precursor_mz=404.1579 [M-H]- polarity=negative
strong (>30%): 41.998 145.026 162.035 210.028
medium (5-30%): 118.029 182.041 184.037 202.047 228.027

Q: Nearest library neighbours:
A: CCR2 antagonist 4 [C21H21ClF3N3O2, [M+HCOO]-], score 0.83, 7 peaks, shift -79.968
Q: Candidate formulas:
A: C21H22F3N3O2 (-3.0 ppm), C22H26F2NO2P (-4.3 ppm), C17H34Cl2FNO2S (-4.8 ppm); 61 CHNOPSFCl formulas within 5 ppm
Q: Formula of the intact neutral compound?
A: C21H22F3N3O2
Q: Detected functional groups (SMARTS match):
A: amide, tertiary amine, benzene ring, pyrrolidine, trifluoromethyl
Q: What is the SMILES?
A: O=C(CNC(=O)c1cccc(C(F)(F)F)c1)NC1CCN(Cc2ccccc2)C1
Q: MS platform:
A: Orbitrap ID-X
Q: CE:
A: NCE 60
